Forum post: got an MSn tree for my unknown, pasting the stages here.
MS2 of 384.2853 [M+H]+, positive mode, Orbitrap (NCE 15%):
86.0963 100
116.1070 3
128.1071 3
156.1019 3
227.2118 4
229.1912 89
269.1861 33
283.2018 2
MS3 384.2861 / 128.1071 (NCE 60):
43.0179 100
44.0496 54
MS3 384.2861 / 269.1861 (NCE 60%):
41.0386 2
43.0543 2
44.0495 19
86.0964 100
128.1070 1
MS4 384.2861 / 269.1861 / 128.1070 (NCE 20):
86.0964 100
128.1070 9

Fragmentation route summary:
C20H38N3O4+, minus C13H24N2O3 gives C7H14NO+
C20H38N3O4+, minus C6H13NO gives C14H25N2O3+, minus C7H11NO2 gives C7H14NO+
- Suggest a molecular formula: C20H37N3O4
- Elucidated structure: C(C(C)C)C(NC(C)=O)C(=O)NC(CC(C)C)C(=O)NC(C=O)CCCC
- What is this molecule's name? Calpain inhibitor I
